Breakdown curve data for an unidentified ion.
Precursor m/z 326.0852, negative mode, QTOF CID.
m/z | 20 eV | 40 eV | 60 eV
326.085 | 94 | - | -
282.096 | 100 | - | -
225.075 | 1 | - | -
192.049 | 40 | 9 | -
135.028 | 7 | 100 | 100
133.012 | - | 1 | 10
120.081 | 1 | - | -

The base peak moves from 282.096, C17H16NOS-, at the lowest energy to 135.028, C8H7S-, at the highest.
{"adduct": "[M-H]-", "formula": "C18H17NO3S", "smiles": "CN(Cc1ccc(C(=O)O)cc1)C(=O)C1CSc2ccccc21", "name": "4-{[1-(2,3-dihydro-1-benzothiophen-3-yl)-N-methylformamido]methyl}benzoic acid"}
